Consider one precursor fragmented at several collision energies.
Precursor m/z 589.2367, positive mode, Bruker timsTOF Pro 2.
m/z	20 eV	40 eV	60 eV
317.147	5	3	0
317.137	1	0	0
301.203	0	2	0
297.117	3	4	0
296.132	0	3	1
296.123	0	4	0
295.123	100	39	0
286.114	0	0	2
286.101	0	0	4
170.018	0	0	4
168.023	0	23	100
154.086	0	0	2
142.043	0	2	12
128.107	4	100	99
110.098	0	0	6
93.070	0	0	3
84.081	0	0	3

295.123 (C13H19N4O2S+) is most intense at low collision energy but is overtaken by 168.023 (C6H6N3OS+) at high collision energy.
{"adduct": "[2M+H]+", "formula": "C13H18N4O2S", "smiles": "O=C(Nc1nnc(C2CC2)s1)NC1CC2CC(O)C1C2", "name": "1-(5-cyclopropyl-1,3,4-thiadiazol-2-yl)-3-[(1RS,2RS&,4SR,6SR&)-6-hydroxybicyclo[2.2.1]heptan-2-yl]urea"}
